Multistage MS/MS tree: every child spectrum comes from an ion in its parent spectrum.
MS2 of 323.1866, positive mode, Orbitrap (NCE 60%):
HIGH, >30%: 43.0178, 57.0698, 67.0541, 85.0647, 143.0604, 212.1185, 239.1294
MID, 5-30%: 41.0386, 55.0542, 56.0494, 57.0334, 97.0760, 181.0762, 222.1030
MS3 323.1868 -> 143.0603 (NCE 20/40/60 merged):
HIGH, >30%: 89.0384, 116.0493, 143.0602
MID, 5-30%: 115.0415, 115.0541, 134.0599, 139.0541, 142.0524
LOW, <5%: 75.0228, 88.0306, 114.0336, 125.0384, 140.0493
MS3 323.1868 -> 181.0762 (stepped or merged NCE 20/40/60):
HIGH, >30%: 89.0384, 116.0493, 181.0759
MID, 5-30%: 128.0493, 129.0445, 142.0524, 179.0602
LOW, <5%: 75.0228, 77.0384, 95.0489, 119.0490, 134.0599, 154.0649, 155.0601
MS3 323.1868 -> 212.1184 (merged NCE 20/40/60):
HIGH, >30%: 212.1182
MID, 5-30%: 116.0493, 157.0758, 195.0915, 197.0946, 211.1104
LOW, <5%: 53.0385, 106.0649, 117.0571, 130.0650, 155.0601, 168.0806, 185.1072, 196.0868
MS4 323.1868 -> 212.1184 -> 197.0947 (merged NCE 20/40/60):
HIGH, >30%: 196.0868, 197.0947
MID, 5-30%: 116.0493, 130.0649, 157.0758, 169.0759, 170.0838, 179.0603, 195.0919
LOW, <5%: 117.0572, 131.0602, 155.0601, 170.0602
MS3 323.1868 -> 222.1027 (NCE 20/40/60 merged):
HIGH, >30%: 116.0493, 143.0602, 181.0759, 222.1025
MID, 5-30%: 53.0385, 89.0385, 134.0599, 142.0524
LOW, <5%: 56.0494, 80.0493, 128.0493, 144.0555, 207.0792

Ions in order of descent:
C19H23N4O+ -(C6H9NO)-> C13H14N3+ -(CH3)-> C12H11N3+
C19H23N4O+ -(C5H11NO)-> C14H12N3+
Question: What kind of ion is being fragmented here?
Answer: [M+H]+
Question: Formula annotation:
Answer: C19H22N4O
Question: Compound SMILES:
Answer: Cc1nc2c(-c3ccccc3)cnn2c(NCC2CCCO2)c1C
